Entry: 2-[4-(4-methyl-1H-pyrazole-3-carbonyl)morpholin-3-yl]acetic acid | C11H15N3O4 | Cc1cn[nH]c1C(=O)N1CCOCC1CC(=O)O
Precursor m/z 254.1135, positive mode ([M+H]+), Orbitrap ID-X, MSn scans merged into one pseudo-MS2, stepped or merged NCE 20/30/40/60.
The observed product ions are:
    (194.0925,100) "C9H12N3O2+"
    (127.0500,84)
    (109.0395,67) "C5H5N2O+"
    (236.1033,20) "C11H14N3O3+"
    (86.0599,19) "C4H8NO+"
    (54.0338,14) "C3H4N+"
    (146.0812,12) "C6H12NO3+"
    (254.1139,10) "C11H16N3O4+"
    (53.0385,8) "C4H5+"
    (152.0818,5) "C7H10N3O+"
    (81.0446,4) "C4H5N2+"
    (108.0555,3) "C5H6N3+"
